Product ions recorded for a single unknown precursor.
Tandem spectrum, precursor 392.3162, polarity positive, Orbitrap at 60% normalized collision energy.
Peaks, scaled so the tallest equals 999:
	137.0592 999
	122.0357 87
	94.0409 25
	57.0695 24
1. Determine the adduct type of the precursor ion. [M+H]+
2. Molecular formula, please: C24H41NO3
3. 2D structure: CCCCCCCCCCCCCCCC(=O)NCc1ccc(O)c(OC)c1
4. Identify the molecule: Palvanil
